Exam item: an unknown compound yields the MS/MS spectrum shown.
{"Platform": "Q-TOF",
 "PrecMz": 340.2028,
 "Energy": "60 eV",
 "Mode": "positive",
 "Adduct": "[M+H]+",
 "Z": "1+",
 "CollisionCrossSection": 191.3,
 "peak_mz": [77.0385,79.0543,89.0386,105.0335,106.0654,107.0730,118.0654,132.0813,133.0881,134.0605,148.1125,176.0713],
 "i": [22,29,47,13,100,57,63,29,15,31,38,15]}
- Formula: C20H25N3O2
- Can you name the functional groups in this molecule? amide, benzene ring, pyridine
- Canonical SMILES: C(NC(C)=O)c1ccc(C(=O)NC(c2ncccc2C)C(C)C)cc1
